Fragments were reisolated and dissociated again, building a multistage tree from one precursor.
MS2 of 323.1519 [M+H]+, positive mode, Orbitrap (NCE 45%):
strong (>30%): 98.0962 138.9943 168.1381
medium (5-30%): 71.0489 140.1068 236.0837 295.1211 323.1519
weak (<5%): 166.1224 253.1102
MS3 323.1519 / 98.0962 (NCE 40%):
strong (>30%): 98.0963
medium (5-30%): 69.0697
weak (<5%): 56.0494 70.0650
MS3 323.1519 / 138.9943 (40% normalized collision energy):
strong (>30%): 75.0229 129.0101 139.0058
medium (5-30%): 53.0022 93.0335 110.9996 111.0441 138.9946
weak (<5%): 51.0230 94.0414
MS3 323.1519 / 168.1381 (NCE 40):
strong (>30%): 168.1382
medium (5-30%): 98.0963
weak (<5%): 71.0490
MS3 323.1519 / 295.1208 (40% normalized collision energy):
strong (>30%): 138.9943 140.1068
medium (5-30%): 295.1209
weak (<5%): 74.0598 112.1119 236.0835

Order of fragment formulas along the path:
C17H24ClN2O2+, minus C11H12ClNO2 gives C6H12N+
C17H24ClN2O2+, minus C10H20N2O gives C7H4ClO+
C17H24ClN2O2+, minus C7H6ClNO gives C10H18NO+
C17H24ClN2O2+, minus C2H4 gives C15H20ClN2O2+
Best-fit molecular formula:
C17H23ClN2O2
Inferred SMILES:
O=C(NCC1CCN(C2CCOC2)CC1)c1ccccc1Cl
